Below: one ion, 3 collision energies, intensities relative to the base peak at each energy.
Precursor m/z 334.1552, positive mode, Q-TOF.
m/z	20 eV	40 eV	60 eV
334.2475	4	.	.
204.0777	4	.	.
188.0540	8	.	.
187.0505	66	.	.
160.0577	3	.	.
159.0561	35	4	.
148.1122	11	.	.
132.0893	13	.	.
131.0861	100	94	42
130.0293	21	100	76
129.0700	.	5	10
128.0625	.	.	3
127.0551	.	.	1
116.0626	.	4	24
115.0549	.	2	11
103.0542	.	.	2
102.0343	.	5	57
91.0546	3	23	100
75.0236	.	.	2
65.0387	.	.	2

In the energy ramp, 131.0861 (C10H11+) starts as the base peak and 91.0546 (C7H7+) ends as it.
ADDUCT	[M+H]+
FRAGMENTS	187.0505 C10H7N2O2+; 159.0561 C9H7N2O+; 148.1122 C10H14N+; 131.0861 C10H11+; 130.0293 C8H4NO+; 116.0626 C9H8+; 115.0549 C9H7+; 102.0343 C7H4N+
FORMULA	C20H19N3O2
SMILES	CC1(NC(=O)CNC(=O)c2ccc(C#N)cc2)Cc2ccccc2C1
